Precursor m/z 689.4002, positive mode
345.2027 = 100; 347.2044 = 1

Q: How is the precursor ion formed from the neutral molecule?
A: [2M+H]+
Q: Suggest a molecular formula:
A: C17H24N6O2
Q: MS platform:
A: Bruker timsTOF Pro 2
Q: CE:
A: 20 eV
Q: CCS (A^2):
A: 273.1
